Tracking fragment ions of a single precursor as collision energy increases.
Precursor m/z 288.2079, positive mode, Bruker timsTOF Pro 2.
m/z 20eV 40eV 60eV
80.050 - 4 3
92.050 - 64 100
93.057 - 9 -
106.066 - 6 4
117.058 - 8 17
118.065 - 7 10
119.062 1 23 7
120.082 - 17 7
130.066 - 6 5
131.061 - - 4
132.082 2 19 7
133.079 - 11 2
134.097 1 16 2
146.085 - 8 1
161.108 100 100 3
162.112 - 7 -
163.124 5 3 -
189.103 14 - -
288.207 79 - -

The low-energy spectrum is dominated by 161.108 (C10H13N2+), the high-energy spectrum by 92.050 (C6H6N+).
How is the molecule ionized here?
[M+H]+
Annotate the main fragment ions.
189.103 C11H13N2O+, 161.108 C10H13N2+, 133.079 C8H9N2+, 132.082 C9H10N+, 120.082 C8H10N+, 119.062 C7H7N2+, 117.058 C8H7N+, 92.050 C6H6N+
Best-fit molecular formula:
C17H25N3O
Structural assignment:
C1CCCCN(C(=O)CN(Cc2ccccn2)C2CC2)C1
